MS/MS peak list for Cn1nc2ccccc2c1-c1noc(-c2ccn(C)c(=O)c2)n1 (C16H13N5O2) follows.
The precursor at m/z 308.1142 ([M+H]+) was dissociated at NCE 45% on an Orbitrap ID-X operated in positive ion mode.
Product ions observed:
80.049  100.0
174.066  77.8
136.039  49.1
126.055  28.2
109.052  19.9
108.044  16.8
67.018  15.4
96.044  14.7
308.115  13.2
42.034  9.2
141.042  7.4
84.044  4.7
92.049  3.7
144.055  3.7
131.060  3.5
158.071  3.3
